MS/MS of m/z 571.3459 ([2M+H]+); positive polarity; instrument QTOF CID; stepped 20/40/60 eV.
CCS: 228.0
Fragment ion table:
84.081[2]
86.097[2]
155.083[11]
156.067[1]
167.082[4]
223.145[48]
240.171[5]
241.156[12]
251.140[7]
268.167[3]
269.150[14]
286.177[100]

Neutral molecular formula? C13H23N3O4
Deduced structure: CC(C)CC(NC(=O)C1CCCN(C(N)=O)C1)C(=O)O
